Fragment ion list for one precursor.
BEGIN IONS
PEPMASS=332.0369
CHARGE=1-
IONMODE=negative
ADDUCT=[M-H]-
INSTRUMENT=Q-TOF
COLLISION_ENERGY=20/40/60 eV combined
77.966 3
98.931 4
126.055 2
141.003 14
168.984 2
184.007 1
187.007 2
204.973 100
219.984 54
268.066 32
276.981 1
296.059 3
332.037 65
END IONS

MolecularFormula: C13H16ClNO5S. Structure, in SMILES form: C=C(C)CC(NS(=O)(=O)c1ccc(OC)cc1Cl)C(=O)O. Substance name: 2-(2-chloro-4-methoxybenzenesulfonamido)-4-methylpent-4-enoic acid.
